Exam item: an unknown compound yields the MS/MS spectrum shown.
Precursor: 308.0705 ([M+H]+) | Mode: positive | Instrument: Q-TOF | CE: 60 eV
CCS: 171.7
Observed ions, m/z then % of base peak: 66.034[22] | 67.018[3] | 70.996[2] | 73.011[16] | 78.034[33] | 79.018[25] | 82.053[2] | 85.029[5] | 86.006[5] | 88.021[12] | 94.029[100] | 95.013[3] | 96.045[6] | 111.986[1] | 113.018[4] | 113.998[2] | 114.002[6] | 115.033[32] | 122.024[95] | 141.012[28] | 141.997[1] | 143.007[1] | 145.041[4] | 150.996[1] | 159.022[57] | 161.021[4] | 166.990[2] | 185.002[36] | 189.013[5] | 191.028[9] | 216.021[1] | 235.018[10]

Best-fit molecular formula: C13H13N3O4S. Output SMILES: O=C(Nc1nc(C)c(C(=O)OCC)s1)c1ccc(=O)[nH]c1.
